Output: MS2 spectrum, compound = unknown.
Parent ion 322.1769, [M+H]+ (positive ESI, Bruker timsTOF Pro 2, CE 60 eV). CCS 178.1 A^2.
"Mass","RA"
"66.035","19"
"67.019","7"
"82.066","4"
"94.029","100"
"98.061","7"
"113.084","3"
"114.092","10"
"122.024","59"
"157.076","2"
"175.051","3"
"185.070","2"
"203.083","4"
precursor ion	C16H24N3O4+
fragments	203.083 C11H11N2O2+, 122.024 C6H4NO2+, 114.092 C6H12NO+, 98.061 C5H8NO+, 94.029 C5H4NO+, 82.066 C5H8N+, 67.019 C4H3O+, 66.035 C4H4N+
formula	C16H23N3O4
groups	amide; methoxy; pyridine; pyrrolidine
smiles	COCC1(C(N)=O)CCCN1C(=O)c1ccnc(OC(C)C)c1
